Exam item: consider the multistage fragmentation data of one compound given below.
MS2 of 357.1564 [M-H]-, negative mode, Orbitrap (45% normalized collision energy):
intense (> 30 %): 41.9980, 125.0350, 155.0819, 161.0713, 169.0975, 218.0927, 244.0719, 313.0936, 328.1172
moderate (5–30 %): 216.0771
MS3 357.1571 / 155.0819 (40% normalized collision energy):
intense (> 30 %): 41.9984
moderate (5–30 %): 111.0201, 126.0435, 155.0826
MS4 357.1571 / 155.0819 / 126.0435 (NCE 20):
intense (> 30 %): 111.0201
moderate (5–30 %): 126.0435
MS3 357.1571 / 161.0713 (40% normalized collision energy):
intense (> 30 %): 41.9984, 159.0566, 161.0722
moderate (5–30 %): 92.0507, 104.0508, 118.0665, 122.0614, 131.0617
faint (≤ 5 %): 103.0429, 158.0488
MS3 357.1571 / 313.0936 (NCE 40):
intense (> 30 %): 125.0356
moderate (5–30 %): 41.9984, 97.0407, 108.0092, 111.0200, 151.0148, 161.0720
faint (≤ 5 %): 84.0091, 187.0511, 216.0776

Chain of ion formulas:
C18H21N4O4-, minus C11H10N2O2 gives C7H11N2O2-, minus C2H5 gives C5H6N2O2-
C18H21N4O4-, minus C9H12N2O3 gives C9H9N2O-
C18H21N4O4-, minus C3H8 gives C15H13N4O4-
formula	C18H22N4O4
smiles	c1(NC(=O)CN2C(=O)NC(CC)(CC)C2=O)ccc2c(c1)C(=O)NCC2
